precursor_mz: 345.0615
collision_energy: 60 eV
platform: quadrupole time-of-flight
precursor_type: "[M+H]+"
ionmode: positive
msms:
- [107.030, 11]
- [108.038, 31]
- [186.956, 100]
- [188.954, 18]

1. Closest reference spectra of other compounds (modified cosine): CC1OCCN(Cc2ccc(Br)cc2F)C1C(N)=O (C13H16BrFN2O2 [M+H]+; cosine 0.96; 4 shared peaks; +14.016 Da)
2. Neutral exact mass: 344.0536
3. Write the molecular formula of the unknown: C14H18BrFN2O2
4. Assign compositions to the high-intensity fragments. 186.956 C7H5BrF+, 108.038 C7H5F+, 107.030 C7H4F+
5. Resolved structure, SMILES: C1(COC)(C(N)=O)CCCN1Cc1cccc(Br)c1F
